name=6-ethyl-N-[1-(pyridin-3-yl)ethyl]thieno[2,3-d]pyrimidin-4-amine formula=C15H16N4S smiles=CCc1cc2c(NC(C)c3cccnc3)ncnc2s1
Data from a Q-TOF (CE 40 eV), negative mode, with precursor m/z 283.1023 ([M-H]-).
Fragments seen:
78.036 229 C5H4N-
117.047 83
135.002 461 C6H3N2S-
150.025 408 C7H6N2S-
161.006 140 C7H3N3S-
163.019 665 C7H5N3S-
176.027 294
176.035 53
177.047 380
178.043 479 C8H8N3S-
188.027 95
204.060 999 C10H10N3S-
204.065 192
268.078 65 C14H12N4S-
CCS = 171.1
